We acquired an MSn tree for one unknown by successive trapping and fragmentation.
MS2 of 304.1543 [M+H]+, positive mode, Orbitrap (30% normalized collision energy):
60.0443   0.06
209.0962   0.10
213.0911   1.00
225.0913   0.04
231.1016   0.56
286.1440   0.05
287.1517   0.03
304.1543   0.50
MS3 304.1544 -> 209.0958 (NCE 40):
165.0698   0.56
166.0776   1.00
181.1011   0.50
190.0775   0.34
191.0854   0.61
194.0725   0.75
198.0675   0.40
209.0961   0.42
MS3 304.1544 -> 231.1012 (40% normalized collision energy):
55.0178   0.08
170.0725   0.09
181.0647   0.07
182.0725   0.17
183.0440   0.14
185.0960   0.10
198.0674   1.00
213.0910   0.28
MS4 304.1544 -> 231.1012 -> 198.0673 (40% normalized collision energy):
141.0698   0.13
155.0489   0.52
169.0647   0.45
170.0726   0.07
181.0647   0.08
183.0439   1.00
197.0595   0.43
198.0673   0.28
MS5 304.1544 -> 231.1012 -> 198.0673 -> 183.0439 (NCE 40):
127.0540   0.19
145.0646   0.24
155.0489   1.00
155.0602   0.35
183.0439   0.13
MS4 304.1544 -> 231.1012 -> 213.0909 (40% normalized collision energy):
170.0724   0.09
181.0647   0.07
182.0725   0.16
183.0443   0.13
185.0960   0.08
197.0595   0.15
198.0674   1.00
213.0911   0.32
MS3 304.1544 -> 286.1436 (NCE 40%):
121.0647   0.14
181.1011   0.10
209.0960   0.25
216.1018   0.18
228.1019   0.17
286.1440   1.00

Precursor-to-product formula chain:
C17H22NO4+ -(C2H9NO3)-> C15H13O+
C17H22NO4+ -(C3H7NO)-> C14H15O3+ -(CH5O)-> C13H10O2+ -(CH3)-> C12H7O2+
C17H22NO4+ -(C3H7NO)-> C14H15O3+ -(H2O)-> C14H13O2+
C17H22NO4+ -(H2O)-> C17H20NO3+
formula	C17H21NO4
class	Alkaloids and derivatives > Amaryllidaceae alkaloids
np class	Alkaloids; Tyrosine alkaloids; Amarylidaceae alkaloids
smiles	COc1ccc2c3c1OC1CC(O)C=CC31CC[N+](C)([O-])C2
name	Galanthamine N-Oxide
main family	Amaryllidaceae
